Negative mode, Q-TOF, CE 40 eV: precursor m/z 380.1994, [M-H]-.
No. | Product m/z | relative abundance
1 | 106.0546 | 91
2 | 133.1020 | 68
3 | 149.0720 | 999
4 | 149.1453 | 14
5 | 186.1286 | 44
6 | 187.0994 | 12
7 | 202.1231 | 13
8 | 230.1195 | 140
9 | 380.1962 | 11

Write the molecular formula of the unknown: C22H27N3O3. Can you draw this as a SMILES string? CC(=O)Nc1ccc(NC(=O)C(C)NC(=O)c2ccc(C(C)(C)C)cc2)cc1.
